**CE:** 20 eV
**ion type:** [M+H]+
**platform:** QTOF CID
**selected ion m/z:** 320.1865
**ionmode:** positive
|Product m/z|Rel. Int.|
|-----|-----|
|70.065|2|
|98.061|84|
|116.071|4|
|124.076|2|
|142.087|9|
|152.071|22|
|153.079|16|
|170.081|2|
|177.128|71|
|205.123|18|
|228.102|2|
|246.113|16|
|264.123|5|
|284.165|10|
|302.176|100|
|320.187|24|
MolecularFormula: C18H25NO4. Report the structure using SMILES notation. CC(Oc1ccc(C(C)(C)C)cc1)C(=O)NC1CC(C(=O)O)C1.
